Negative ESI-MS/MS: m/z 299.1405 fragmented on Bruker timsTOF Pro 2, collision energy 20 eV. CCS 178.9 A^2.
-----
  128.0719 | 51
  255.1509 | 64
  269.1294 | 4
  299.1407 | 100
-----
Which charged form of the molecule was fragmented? [M-H]-. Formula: C17H20N2O3. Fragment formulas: 269.1294 C16H17N2O2-, 255.1509 C16H19N2O-, 128.0719 C6H10NO2-. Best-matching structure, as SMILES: Cc1cn(CC(=O)N2CCC(C)(C(=O)O)C2)c2ccccc12.
